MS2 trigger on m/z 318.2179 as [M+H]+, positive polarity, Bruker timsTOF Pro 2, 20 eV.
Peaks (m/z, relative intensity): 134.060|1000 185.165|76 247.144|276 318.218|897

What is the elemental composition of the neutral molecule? C18H27N3O2. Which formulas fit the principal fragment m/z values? 247.144 C14H19N2O2+, 185.165 C10H21N2O+, 134.060 C8H8NO+. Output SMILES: COC1CC(CN2CCCC2)N(C(=O)CCc2ccccn2)C1.
